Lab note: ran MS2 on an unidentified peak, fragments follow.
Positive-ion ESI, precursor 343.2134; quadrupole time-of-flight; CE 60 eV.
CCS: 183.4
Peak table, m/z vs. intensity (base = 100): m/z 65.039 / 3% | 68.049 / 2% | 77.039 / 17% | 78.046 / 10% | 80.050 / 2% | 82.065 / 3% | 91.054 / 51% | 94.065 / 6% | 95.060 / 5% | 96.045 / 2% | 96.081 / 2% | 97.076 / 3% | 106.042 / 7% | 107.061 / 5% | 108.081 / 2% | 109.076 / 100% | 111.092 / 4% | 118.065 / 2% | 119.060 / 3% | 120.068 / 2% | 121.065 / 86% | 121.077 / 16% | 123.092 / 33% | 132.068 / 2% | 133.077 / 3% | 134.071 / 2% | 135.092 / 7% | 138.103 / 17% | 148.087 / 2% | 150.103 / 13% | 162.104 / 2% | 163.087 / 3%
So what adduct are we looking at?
[M+H]+
Formula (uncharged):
C19H26N4O2
Structural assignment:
COc1cccc(CN(C)C(=O)C2CNCC2c2cnn(C)c2C)c1
